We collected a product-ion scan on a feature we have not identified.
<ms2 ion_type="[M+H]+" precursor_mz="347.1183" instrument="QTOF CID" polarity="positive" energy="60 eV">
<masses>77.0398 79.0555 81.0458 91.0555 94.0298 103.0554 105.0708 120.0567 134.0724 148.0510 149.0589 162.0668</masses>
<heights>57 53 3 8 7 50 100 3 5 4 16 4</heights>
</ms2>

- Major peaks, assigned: 105.0708 C8H9+; 103.0554 C8H7+; 77.0398 C6H5+
- Which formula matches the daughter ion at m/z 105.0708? C8H9+
- Neutral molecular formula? C16H18N4O3S
- Please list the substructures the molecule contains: sulfonamide, benzene ring, furan
- Title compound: N-{2-[5-(furan-2-yl)-4H-1,2,4-triazol-3-yl]ethyl}-2,4-dimethylbenzene-1-sulfonamide
- Assigned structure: Cc1ccc(S(=O)(=O)NCCc2nnc(-c3ccco3)[nH]2)c(C)c1
